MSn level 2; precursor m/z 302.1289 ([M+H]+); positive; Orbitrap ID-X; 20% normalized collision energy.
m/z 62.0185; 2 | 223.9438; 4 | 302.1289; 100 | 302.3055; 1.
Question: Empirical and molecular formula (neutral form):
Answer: C19H15N3O
